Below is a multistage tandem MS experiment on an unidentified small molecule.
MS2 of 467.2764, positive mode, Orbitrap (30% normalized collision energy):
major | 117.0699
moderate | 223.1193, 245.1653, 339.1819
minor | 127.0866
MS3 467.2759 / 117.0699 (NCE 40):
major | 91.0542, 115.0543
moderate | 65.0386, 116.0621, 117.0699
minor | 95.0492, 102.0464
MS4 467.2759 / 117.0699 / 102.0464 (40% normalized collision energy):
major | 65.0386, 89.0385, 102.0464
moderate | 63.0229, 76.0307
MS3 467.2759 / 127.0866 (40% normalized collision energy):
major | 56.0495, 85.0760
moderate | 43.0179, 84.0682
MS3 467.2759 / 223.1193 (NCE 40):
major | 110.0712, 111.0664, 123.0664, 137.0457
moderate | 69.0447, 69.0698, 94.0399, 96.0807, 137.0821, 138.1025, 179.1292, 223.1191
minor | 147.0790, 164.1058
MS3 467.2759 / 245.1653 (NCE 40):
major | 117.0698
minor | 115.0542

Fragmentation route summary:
C25H35N6O3+, minus C16H26N6O3 gives C9H9+, minus CH3 gives C8H6+
C25H35N6O3+, minus C19H24N4O2 gives C6H11N2O+
C25H35N6O3+, minus C15H20N2O gives C10H15N4O2+
C25H35N6O3+, minus C10H14N4O2 gives C15H21N2O+
{"adduct": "[M+H]+", "formula": "C25H34N6O3", "name": "Mutant IDH1 inhibitor", "smiles": "O=C(C)N1CCN(Cc2ccc(C(C)Nc3nccc(N4C(=O)OCC4C(C)C)n3)cc2)CC1"}
